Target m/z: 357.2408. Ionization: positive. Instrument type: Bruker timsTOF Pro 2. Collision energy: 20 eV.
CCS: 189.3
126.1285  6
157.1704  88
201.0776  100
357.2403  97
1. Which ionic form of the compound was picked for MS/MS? [M+H]+
2. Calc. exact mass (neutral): 356.2325
3. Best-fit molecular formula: C19H28N6O
4. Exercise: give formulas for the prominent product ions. 201.0776 C10H9N4O+; 157.1704 C9H21N2+; 126.1285 C8H16N+
5. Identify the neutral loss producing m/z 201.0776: C9H20N2
6. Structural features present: tertiary amine; urea; pyridine; piperidine; pyrazole
7. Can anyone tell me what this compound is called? 1-methyl-1-[2-(1-methylpiperidin-2-yl)ethyl]-3-[1-(4-methylpyridin-2-yl)-1H-pyrazol-5-yl]urea
8. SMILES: Cc1ccnc(-n2nccc2NC(=O)N(C)CCC2CCCCN2C)c1
